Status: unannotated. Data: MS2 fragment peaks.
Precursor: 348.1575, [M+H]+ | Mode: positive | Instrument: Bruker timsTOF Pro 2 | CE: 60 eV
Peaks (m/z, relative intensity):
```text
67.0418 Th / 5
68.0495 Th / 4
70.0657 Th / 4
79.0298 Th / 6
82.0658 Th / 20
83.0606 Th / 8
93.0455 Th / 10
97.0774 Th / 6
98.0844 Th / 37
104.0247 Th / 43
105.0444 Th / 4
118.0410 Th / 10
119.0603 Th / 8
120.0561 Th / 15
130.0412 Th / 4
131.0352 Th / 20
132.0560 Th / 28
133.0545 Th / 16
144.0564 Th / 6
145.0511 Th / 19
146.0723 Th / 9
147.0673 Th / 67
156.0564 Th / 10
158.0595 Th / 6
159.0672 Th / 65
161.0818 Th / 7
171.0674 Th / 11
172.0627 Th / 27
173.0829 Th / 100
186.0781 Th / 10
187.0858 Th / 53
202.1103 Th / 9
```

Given [M+H]+, one obtains M = 348.1575 - 1.0073 = 347.1502 Da.
Within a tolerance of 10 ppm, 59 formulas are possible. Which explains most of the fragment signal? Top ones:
C15H18FN7O2 -1.1 ppm, 100%
C18H17N7O +2.2 ppm, 100%
C17H21N3O5 +6.1 ppm, 100%
C17H21N3O5 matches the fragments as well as C18H17N7O; still, the formula is C18H17N7O (+2.2 ppm, RDBE 14).
Working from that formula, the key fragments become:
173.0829 C9H9N4+, loss of C9H9N3O
172.0627 C8H6N5+, loss of C10H12N2O
159.0672 C8H7N4+, loss of C10H11N3O
147.0673 C7H7N4+, loss of C11H11N3O
132.0560 C7H6N3+, loss of C11H12N4O
131.0352 C6H3N4+, loss of C12H15N3O
104.0247 C5H2N3+, loss of C13H16N4O
98.0844 C5H10N2+, loss of C13H8N5O
82.0658 C5H8N+, loss of C13H10N6O
Substructures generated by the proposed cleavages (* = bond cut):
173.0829 *CCN(CC*)c1nccnc1C#N
104.0247 *c1nccnc1C#N
98.0844 *CN1CCN(*)CC1
Identified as N#Cc1nccnc1N1CCN(Cc2nc3ccccc3c(=O)[nH]2)CC1 (molecular formula C18H17N7O).
